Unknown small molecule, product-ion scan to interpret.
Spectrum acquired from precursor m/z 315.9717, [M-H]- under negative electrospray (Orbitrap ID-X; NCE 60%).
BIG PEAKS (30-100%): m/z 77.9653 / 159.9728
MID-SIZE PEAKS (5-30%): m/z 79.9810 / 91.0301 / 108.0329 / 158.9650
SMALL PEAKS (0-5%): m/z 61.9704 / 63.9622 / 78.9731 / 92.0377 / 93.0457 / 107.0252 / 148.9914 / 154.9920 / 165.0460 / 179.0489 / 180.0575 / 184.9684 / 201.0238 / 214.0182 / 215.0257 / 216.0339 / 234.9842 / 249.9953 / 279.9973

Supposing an [M-H]- ion, M works out to 315.9717 + 1.0073 = 316.9790 Da.
Only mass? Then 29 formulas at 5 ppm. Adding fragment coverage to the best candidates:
C10H9ClN3O3PS -0.3 ppm, 98%
C11H9Cl2N3O2S -0.9 ppm, 99%
C9H5ClFN5O3S +1.3 ppm, 94%
C7H10ClFN3O4PS -3.9 ppm, 99%
C8H10Cl2FN3O3S -4.5 ppm, 98%
Rather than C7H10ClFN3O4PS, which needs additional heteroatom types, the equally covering C11H9Cl2N3O2S is selected (-0.9 ppm, RDBE 8).
Main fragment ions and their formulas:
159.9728 C6H4Cl2N-, loss of C5H4N2O2S
158.9650 C6H3Cl2N-, loss of C5H5N2O2S
91.0301 C5H3N2-, loss of C6H5Cl2NO2S
79.9810 H2NO2S-, loss of C11H6Cl2N2
77.9653 NO2S-, loss of C11H8Cl2N2
Substructures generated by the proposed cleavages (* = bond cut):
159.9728 *Nc1cccc(Cl)c1Cl
158.9650 *Nc1cccc(Cl)c1Cl
91.0301 *Nc1ncccc1*
79.9810 *S(N)(=O)=O
The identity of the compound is NS(=O)(=O)c1cccnc1Nc1cccc(Cl)c1Cl, formula C11H9Cl2N3O2S.
